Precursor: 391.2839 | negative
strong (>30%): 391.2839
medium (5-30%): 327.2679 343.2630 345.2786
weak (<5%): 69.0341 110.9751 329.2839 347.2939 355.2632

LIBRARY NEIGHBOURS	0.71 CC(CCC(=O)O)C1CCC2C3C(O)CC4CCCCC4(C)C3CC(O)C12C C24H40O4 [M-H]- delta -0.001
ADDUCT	[M-H]-
CANDIDATE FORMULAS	C18H41N4O3P (-1.2 ppm), C22H42F2OS (-3.2 ppm), C24H40O4 (-3.8 ppm); 9 CHNOPSFCl formulas within 5 ppm
FORMULA	C24H40O4
NP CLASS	Terpenoids > Steroids
SMILES	CC(CCC(=O)O)C1CCC2C3CCC4CC(O)CCC4(C)C3CC(O)C12C
NAME	Deoxycholic acid
INSTRUMENT	Orbitrap ID-X
COLLISION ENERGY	stepped or merged NCE 20/60
